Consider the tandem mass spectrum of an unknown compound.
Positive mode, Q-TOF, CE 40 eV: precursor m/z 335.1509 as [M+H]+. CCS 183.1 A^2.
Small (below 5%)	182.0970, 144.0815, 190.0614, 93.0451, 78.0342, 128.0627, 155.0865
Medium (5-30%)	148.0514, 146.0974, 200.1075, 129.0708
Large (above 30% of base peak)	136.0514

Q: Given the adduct [M+H]+, what is the neutral mass? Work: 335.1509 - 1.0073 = 334.1436 Da.
Formula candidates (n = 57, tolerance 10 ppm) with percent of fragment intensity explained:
C16H19FN4O3 -1.5 ppm, 100%
C19H18N4O2 +1.9 ppm, 100%
C9H16F2N10O2 +3.1 ppm, 100%
C14H19ClN8 +4.5 ppm, 100%
C12H15FN10O +6.6 ppm, 100%
C19H18N4O2 or C14H19ClN8? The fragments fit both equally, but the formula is C19H18N4O2 (+1.9 ppm, RDBE 13).
Going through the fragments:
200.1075 C13H14NO+, loss of C6H5N3O
190.0614 C9H8N3O2+, loss of C10H11N
182.0970 C13H12N+, loss of C6H7N3O2
148.0514 C7H6N3O+, loss of C12H13NO
146.0974 C10H12N+, loss of C9H7N3O2
144.0815 C10H10N+, loss of C9H9N3O2
136.0514 C6H6N3O+, loss of C13H13NO
129.0708 C10H9+, loss of C9H10N4O2
Pretty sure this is 2-[3-oxo-3-(3-phenyl-2,5-dihydro-1H-pyrrol-1-yl)propyl]-2H,3H-[1,2,4]triazolo[4,3-a]pyridin-3-one, C19H18N4O2, SMILES O=C(CCn1nc2ccccn2c1=O)N1CC=C(c2ccccc2)C1.
